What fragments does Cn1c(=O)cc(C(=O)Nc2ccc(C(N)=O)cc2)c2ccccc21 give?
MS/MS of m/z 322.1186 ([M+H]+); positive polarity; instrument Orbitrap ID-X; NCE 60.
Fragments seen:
# big peaks [above 30% of base peak]
158.060 [C10H8NO+]
# mid-size peaks [5-30%]
89.038 [C7H5+] 121.028 121.039 130.065 [C9H8N+] 186.055 [C11H8NO2+]
# small peaks [below 5%]
91.054 120.044 [C7H6NO+]
